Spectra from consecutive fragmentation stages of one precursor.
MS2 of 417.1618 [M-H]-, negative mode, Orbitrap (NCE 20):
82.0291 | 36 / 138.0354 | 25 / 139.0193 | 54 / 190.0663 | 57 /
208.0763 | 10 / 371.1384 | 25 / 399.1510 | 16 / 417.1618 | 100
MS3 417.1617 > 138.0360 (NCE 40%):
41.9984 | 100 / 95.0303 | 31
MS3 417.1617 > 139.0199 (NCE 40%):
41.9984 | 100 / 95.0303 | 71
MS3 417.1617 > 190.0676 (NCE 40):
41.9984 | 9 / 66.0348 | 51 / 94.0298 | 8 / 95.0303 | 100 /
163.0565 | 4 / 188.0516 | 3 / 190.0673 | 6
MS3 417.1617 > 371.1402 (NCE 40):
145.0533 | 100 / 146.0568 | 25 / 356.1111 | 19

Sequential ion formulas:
C25H22FN2O3- -(C18H17NO2)-> C7H5FNO-
C25H22FN2O3- -(C14H13NO2)-> C11H9FNO-
C25H22FN2O3- -(C2H3F)-> C23H19N2O3-
Formula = C25H23FN2O3
Smiles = O=C(NCc1ccc(-c2ccccc2)cc1)C1CC(O)CN1C(=O)c1ccc(F)cc1
